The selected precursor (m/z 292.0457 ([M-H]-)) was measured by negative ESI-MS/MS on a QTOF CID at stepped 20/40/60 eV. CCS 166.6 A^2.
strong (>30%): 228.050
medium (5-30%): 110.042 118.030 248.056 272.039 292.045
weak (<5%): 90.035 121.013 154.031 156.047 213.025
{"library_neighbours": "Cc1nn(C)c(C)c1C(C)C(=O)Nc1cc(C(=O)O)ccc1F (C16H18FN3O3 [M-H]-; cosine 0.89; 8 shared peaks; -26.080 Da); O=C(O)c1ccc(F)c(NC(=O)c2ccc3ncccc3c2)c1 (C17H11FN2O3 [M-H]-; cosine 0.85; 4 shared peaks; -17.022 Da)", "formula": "C14H12FNO3S", "fragments": "272.039 C14H10NO3S-; 248.056 C13H11FNOS-; 110.042 C6H5FN-", "rdbe": "9", "smiles": "CC(C(=O)Nc1cc(C(=O)O)ccc1F)c1ccsc1"}
